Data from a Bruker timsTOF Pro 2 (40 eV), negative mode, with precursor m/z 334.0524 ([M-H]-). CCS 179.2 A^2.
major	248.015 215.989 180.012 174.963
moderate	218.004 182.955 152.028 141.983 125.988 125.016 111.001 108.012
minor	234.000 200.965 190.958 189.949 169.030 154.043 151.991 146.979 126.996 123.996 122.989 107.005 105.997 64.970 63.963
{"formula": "C13H18ClNO5S", "smiles": "O(C)c1cc(Cl)ccc1S(=O)(=O)N(CC)CC(C)C(=O)O"}
